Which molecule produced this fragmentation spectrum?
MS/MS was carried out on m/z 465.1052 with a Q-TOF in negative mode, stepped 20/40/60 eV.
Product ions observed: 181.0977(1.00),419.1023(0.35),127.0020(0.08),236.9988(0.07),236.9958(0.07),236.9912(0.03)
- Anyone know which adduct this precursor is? [M+HCOO]-
- Chemical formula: C21H22ClFN2O2S
- Any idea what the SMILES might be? CC(=O)NC1CCC(NC(=O)c2c(F)cccc2Sc2ccc(Cl)cc2)CC1
